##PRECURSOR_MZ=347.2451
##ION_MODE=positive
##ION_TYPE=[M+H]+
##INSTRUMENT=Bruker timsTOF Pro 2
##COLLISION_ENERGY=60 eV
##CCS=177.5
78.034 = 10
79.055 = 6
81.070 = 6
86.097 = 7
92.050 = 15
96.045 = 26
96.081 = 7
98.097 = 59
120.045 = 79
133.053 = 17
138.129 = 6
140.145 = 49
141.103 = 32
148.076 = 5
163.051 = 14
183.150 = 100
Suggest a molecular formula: C19H30N4O2
Structure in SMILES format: C1(Oc2cccnc2)CCN(C(=O)NCC2CCN(CCC)CC2)C1
